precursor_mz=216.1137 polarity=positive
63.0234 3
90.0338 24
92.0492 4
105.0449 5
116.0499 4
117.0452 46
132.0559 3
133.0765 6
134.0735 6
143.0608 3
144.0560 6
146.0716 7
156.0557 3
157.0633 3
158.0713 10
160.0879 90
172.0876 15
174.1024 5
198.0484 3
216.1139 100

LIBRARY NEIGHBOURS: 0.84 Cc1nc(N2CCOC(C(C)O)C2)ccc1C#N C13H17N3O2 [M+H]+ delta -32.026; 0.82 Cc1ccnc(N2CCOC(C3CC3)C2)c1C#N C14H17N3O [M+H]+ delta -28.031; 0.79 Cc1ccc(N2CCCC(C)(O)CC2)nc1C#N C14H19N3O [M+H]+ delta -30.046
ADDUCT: [M+H-CH3OH]+
FORMULA: C13H17N3O2
PRECURSOR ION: C12H14N3O+
FRAGMENTS: 160.0879 C9H10N3+; 117.0452 C7H5N2+; 90.0338 C6H4N+
SMILES: COCC1CN(c2nc(C#N)ccc2C)CCO1
INSTRUMENT: Bruker timsTOF Pro 2
COLLISION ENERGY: 20/40/60 eV combined
CCS: 141.9
